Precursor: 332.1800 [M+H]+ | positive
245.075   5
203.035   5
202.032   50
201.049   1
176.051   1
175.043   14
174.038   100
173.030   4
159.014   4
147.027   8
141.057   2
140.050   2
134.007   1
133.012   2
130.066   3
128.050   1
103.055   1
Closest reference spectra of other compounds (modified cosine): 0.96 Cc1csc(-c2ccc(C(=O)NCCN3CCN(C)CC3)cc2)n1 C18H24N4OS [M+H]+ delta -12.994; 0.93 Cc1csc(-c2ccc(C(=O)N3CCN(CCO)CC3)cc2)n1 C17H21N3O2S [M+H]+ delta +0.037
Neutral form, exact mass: 331.1718
Which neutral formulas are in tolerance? C14H28ClF2NO3 (+0.4 ppm), C18H25N3OS (+2.7 ppm), C10H21N9O4 (+3.2 ppm), C17H27ClFNO2 (+3.9 ppm), C15H29N3OS2 (-7.5 ppm); 35 CHNOPSFCl formulas within 10 ppm
Determine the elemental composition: C18H25N3OS
Annotated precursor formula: C18H26N3OS+
Which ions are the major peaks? 245.075 C13H13N2OS+; 202.032 C11H8NOS+; 174.038 C10H8NS+; 173.030 C10H7NS+; 159.014 C9H5NS+
Any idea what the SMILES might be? CC(C)N(CCN(C)C)C(=O)c1ccc(-c2nc(C)cs2)cc1
Which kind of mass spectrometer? Bruker timsTOF Pro 2
Energy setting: 60 eV
CCS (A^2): 187.6
